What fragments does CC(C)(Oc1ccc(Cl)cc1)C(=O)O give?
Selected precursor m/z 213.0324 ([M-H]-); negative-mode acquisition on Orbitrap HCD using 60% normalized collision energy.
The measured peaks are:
85.0288 = 3% | 91.0183 = 5% | 126.9948 = 100%
